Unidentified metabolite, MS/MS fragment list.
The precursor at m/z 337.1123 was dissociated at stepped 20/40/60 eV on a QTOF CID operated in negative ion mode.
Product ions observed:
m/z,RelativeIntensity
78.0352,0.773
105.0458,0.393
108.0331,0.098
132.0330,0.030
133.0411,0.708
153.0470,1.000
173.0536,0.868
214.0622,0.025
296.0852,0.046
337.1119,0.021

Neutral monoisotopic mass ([M-H]-): 337.1123 + 1.0073 = 338.1196 Da
Accurate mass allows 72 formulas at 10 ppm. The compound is C15H16F2N4O3 (+1.6 ppm, 9 rings plus double bonds).
Going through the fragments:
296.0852 C13H12F2N3O3-, loss of acetonitrile (C2H3N)
173.0536 C7H7F2N2O-, loss of C8H8N2O2
153.0470 C7H6FN2O-, loss of C8H9FN2O2
133.0411 C7H5N2O-, loss of C8H10F2N2O2
132.0330 C7H4N2O-, loss of C8H11F2N2O2
108.0331 C5H4N2O-, loss of C10H11F2N2O2
105.0458 C6H5N2-, loss of C9H10F2N2O3
78.0352 C5H4N-, loss of C10H11F2N3O3
Answer: C15H16F2N4O3, C1CC1c1onc(C)c1NC(=O)Nc1cccnc1OCC(F)F
